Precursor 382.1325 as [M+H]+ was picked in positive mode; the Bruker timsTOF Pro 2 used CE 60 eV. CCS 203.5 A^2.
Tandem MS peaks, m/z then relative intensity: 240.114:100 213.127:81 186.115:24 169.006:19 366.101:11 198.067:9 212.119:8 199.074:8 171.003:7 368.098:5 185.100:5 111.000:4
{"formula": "C21H20ClN3O2", "name": "4-chloro-N-(4-{5H,6H,7H,8H-imidazo[1,2-a]pyridin-2-yl}phenyl)-2-methoxybenzamide", "smiles": "COc1cc(Cl)ccc1C(=O)Nc1ccc(-c2cn3c(n2)CCCC3)cc1"}
